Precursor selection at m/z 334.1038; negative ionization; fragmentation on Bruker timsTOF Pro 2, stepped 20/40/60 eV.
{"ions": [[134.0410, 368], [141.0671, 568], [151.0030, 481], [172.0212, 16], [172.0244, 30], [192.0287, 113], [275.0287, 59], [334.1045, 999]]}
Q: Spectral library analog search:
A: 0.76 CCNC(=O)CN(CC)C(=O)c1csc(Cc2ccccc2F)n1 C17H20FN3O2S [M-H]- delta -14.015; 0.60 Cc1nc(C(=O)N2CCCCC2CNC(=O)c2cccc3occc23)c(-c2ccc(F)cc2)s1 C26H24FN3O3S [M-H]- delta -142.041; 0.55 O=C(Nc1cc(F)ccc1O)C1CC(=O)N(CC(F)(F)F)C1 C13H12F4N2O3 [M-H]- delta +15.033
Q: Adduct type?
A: [M-H]-
Q: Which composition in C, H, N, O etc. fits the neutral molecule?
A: C16H18FN3O2S
Q: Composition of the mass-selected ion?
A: C16H17FN3O2S-
Q: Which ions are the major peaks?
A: 192.0287 C10H7FNS-, 141.0671 C6H9N2O2-
Q: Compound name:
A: 2-({2-[(2-fluorophenyl)methyl]-1,3-thiazol-4-yl}formamido)-N-(propan-2-yl)acetamide
Q: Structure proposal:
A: Fc1ccccc1Cc1nc(C(=O)NCC(=O)NC(C)C)cs1
